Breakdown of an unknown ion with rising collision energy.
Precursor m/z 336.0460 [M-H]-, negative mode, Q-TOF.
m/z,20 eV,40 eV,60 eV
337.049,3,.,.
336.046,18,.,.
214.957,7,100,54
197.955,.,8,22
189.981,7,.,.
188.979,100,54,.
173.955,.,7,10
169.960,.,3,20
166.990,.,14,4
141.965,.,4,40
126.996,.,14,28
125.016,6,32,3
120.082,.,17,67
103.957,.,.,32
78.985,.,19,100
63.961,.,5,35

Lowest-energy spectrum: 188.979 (C7H6ClO2S-) on top. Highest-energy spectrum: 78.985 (CH3O2S-) on top.
1. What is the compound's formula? C16H16ClNO3S
2. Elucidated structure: O=S(=O)(CC(=O)Nc1ccc(CC)cc1)c1ccc(Cl)cc1
